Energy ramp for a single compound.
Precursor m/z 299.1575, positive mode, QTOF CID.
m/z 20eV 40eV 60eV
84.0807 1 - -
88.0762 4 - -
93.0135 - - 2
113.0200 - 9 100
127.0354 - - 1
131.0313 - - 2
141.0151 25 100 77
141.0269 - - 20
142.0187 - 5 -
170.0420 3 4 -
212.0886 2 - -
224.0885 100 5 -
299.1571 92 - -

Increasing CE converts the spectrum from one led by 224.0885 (C12H12F2NO+) to one led by 113.0200 (C6H3F2+).
{"adduct": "[M+H]+", "fragments": "224.0885 C12H12F2NO+; 141.0151 C7H3F2O+; 113.0200 C6H3F2+", "formula": "C15H20F2N2O2", "smiles": "NCCCOC1CCN(C(=O)c2ccc(F)c(F)c2)CC1", "name": "3-{[1-(3,4-difluorobenzoyl)piperidin-4-yl]oxy}propan-1-amine"}
